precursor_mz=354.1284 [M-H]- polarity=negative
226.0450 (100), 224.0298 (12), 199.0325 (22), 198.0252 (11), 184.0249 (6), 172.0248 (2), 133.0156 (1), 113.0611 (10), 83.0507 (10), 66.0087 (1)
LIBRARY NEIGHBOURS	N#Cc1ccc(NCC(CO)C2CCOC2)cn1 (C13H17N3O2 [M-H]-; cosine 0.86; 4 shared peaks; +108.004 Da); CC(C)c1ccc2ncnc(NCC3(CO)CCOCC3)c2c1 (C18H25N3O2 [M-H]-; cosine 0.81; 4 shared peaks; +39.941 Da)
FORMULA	C19H21N3O2S
FRAGMENTS	226.0450 C12H8N3S-, 224.0298 C12H6N3S-, 113.0611 C6H9O2-
RDBE	11
SMILES	OCC1(CNc2ncnc3scc(-c4ccccc4)c23)CCOCC1
NAME	{4-[({5-phenylthieno[2,3-d]pyrimidin-4-yl}amino)methyl]oxan-4-yl}methanol
INSTRUMENT	Bruker timsTOF Pro 2
COLLISION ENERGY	60 eV
CCS	181.6
